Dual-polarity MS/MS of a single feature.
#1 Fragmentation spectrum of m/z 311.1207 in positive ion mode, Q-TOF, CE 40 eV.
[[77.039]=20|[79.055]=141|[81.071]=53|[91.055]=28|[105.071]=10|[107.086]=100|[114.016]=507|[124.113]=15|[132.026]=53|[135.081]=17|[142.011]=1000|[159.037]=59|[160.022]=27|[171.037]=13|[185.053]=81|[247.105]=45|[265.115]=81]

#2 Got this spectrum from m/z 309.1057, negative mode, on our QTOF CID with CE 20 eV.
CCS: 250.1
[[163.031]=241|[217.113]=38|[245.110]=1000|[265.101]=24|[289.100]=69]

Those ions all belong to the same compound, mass 310.1134 from 311.1207 as [M+H]+, 310.1130 from 309.1057 as [M-H]-.
formula: C15H16F2N2O3
fragments: from the [M-H]- precursor, 289.100 C15H14FN2O3-; 245.110 C14H14FN2O-; 217.113 C13H14FN2-; 163.031 C8H4FN2O-
smiles: O=C(O)C1CC2CCCCC2N1C(=O)c1ncc(F)cc1F
name: 1-(3,5-difluoropyridine-2-carbonyl)-octahydro-1H-indole-2-carboxylic acid
